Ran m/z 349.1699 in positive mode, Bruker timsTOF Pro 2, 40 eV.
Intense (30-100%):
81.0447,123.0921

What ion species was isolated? [M+H]+
Based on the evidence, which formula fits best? C17H24N4O2S
Structural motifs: aniline nitrogen; sulfonamide; benzene ring; imidazole
Write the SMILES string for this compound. Cc1c(NCc2nccn2C(C)C)cccc1S(=O)(=O)NC1CC1
Name: N-cyclopropyl-2-methyl-3-({[1-(propan-2-yl)-1H-imidazol-2-yl]methyl}amino)benzene-1-sulfonamide
